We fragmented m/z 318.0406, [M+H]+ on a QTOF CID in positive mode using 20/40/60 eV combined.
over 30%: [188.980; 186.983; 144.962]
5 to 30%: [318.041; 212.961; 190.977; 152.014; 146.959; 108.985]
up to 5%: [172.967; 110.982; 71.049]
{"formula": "C12H13Cl2N3O3", "smiles": "COCC(O)CNc1nc(-c2cc(Cl)cc(Cl)c2)no1"}
